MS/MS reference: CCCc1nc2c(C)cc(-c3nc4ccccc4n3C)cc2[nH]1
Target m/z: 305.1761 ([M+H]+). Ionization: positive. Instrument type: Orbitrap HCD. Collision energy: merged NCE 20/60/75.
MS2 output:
mz,intensity,formula
261.1134,12,C16H13N4+
262.1213,4,C16H14N4+
275.1293,7,C17H15N4+
276.1369,52,C17H16N4+
289.1451,2,C18H17N4+
305.1760,100,C19H21N4+
